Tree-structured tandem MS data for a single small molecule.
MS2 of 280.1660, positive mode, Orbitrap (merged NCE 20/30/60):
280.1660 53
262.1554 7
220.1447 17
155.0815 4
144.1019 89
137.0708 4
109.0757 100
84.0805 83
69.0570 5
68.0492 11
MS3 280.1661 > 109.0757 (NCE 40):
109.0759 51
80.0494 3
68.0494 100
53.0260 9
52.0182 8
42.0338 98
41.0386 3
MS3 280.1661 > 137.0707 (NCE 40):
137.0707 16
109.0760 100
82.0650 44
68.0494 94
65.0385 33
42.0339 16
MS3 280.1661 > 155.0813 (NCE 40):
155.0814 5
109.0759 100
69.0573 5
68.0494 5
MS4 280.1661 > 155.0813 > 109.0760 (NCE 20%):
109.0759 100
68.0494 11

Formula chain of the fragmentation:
C14H22N3O3+ -(C8H13NO3)-> C6H9N2+
C14H22N3O3+ -(C7H13NO2)-> C7H9N2O+
Adduct	[M+H]+
Formula	C14H21N3O3
Name	2-{1-[2-(3,5-dimethyl-1H-pyrazol-4-yl)acetyl]piperidin-2-yl}acetic acid
Smiles	C1(CC(=O)O)CCCCN1C(=O)Cc1c(C)n[nH]c1C
